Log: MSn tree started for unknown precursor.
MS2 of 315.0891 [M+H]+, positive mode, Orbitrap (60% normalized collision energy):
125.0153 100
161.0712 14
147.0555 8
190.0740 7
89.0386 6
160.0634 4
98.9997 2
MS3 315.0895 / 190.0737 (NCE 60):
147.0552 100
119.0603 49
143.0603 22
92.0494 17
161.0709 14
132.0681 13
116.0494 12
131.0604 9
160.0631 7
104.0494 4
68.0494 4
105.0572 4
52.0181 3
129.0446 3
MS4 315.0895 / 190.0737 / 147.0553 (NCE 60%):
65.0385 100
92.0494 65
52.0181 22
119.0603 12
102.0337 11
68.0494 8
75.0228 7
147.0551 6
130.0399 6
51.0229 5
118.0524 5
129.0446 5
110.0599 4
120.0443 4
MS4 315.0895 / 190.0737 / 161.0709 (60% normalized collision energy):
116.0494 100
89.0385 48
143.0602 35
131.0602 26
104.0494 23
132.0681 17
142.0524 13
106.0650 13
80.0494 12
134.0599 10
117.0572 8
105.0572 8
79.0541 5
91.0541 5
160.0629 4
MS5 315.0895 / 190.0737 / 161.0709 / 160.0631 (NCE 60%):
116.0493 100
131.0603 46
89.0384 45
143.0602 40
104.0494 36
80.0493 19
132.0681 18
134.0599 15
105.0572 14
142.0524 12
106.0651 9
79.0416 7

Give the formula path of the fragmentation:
C17H16ClN2O2+, minus C7H6Cl gives C10H10N2O2+, minus C2H3O gives C8H7N2O+
C17H16ClN2O2+, minus C7H6Cl gives C10H10N2O2+, minus CHO gives C9H9N2O+, minus H gives C9H8N2O+
Question: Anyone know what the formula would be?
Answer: C17H15ClN2O2
Question: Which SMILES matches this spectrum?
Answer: COc1cc(N)c2nc(OCc3cccc(Cl)c3)ccc2c1
Question: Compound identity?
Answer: 2-[(3-chlorobenzyl)oxy]-6-methoxy-8-quinolinylamine
